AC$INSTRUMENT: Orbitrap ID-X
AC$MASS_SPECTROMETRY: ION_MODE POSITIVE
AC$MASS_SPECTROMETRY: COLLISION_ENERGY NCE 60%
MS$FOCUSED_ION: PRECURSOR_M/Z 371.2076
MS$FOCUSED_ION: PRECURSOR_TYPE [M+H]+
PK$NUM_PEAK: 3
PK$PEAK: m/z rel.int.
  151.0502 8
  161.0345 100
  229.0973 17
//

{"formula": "C20H26N4O3", "smiles": "CNC(=O)C1CCCCN1C(=O)c1ccc2c(c1)[nH]c(=O)n2C1CCCC1"}
